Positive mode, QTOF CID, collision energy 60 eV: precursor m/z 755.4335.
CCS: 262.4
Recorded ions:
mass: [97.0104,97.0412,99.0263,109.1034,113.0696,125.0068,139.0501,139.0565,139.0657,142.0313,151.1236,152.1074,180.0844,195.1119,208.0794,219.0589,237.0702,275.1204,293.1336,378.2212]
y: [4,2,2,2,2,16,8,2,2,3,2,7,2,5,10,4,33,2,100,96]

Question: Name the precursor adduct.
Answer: [2M+H]+
Question: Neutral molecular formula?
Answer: C20H31N3O2S
Question: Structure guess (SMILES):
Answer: CC(C)(C)C1NC(=O)CCC1NC(=O)c1ccc(CN2CCCCC2)s1
